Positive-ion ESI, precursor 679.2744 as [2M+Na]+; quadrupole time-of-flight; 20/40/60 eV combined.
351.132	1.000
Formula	C18H20N2O4
